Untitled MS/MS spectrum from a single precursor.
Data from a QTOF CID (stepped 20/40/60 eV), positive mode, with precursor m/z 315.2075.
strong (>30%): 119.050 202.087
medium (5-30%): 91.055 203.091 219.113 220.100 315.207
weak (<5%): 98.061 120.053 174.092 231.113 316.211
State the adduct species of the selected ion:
[M+H]+
Assigned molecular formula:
C19H26N2O2
Notes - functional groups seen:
amide, lactam, benzene ring
Propose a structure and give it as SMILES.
C1CCC(=O)N1Cc1cccc(C(=O)NCC2(C(C)C)CC2)c1
